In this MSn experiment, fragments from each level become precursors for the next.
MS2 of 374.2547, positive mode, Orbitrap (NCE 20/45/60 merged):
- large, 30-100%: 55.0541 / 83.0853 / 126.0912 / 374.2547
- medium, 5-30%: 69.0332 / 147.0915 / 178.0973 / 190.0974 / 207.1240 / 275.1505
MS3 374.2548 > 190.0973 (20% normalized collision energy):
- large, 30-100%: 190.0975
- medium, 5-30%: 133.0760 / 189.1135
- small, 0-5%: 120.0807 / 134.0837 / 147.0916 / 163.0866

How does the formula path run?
C20H32N5O2+ -(C10H20N2O)-> C10H12N3O+
1. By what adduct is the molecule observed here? [M+H]+
2. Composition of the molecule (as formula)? C20H31N5O2
3. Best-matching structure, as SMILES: CC1CCN(C(=O)N2CC(CNC(=O)C3CC3)C(c3cncn3C)C2)CC1
